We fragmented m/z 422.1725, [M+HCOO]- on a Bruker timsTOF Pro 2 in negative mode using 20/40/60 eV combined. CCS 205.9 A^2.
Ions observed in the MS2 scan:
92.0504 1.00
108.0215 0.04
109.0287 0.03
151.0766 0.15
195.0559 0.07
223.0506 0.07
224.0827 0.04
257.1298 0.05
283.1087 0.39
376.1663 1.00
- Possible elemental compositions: C22H23N3O3 (+0.9 ppm), C14H27N5O5S (+2.7 ppm), C12H29F2N5O2S2 (+3.2 ppm), C17H23F4N3O2 (+4.4 ppm); 74 CHNOPSFCl formulas within 10 ppm
- Chemical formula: C22H23N3O3
- Peak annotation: 376.1663 C22H22N3O3-, 283.1087 C16H15N2O3-, 257.1298 C15H17N2O2-, 224.0827 C13H10N3O-, 223.0506 C13H7N2O2-, 195.0559 C12H7N2O-, 151.0766 C9H11O2-, 92.0504 C6H6N-
- Moieties: urea, benzene ring, pyridine
- Structure, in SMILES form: CCCOc1ccccc1Oc1ncccc1CNC(=O)Nc1ccccc1
